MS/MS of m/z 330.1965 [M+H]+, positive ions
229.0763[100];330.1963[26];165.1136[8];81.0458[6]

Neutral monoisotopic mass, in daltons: 329.1885. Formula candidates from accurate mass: C14H27N5O2S (+2.1 ppm), C16H28ClN3O2 (+6.7 ppm), C16H25F2N3O2 (-6.9 ppm), C14H24FN5O3 (+8.8 ppm), C9H25F2N9S (-8.9 ppm); 24 CHNOPSFCl formulas within 10 ppm. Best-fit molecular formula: C14H27N5O2S. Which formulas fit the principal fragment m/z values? 229.0763 C8H13N4O2S+, 165.1136 C8H13N4+, 81.0458 C4H5N2+. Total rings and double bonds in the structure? 4. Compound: N,N-dipropyl-4-[(1H-pyrazol-5-yl)methyl]piperazine-1-sulfonamide. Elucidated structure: CCCN(CCC)S(=O)(=O)N1CCN(Cc2ccn[nH]2)CC1. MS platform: Bruker timsTOF Pro 2. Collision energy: 20 eV. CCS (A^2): 179.1.
